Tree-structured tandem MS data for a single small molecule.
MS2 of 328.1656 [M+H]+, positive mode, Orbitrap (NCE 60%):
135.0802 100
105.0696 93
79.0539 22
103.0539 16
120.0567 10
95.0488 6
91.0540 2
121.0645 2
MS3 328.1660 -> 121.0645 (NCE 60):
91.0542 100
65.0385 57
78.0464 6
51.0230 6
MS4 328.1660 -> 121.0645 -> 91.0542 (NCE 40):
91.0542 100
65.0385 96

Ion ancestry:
C18H22N3O3+ -(C10H13N3O2)-> C8H9O+ -(CH2O)-> C7H7+
1. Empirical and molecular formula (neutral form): C18H21N3O3
2. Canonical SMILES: C(c1nc(-c2coc(CCC)n2)no1)C(C)c1ccccc1OC
